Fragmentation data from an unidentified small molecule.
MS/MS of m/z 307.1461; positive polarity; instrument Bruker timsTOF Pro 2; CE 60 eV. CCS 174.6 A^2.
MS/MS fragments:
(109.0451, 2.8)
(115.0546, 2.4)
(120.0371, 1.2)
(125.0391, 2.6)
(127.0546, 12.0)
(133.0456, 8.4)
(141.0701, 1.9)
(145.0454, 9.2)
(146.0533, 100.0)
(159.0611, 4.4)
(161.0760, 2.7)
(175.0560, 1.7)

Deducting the [M+H]+ adduct from the precursor gives 307.1461 - 1.0073 = 306.1388 Da.
34 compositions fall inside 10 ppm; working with C16H19FN2O3 (+2.8 ppm; RDBE 8).
Sub-formulas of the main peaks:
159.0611 C11H8F+, loss of C5H12N2O3
146.0533 C10H7F+, loss of C6H13N2O3
145.0454 C10H6F+, loss of C6H14N2O3
133.0456 C9H6F+, loss of C7H14N2O3
127.0546 C10H7+, loss of C6H13FN2O3
Structural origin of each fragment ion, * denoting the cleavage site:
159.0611 *CC=C(CC*)c1ccc(F)cc1
Formula C16H19FN2O3 - structure COC(=O)CCNC(=O)N1CC=C(c2ccc(F)cc2)CC1.
